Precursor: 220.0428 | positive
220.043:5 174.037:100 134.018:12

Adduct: [M+H]+
Formula: C11H9NO2S
Fragments: 174.037 C10H8NS+
Smiles: O=C(O)Cc1nc(-c2ccccc2)cs1
Instrument: Orbitrap ID-X
Collision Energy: NCE 30
